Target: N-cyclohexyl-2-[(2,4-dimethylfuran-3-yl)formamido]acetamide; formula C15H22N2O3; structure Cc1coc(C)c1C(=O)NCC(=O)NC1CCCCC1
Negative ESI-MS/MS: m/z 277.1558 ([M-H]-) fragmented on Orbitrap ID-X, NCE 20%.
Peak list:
**MAJOR (> 30 %)** 277.1556 [C15H21N2O3-]
**MODERATE (5–30 %)** 181.0977 [C9H13N2O2-],152.0711 [C8H10NO2-]
**MINOR (≤ 5 %)** 178.0506 [C9H8NO3-]
